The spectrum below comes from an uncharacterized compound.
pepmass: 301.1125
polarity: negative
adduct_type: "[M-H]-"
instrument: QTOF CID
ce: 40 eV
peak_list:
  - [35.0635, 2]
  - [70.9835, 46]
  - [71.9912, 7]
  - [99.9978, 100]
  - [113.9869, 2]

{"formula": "C15H18N4OS", "smiles": "CC1(C)CCC(NC(=O)Nc2cnns2)c2ccccc21", "name": "1-(4,4-dimethyl-1,2,3,4-tetrahydronaphthalen-1-yl)-3-(1,2,3-thiadiazol-5-yl)urea"}
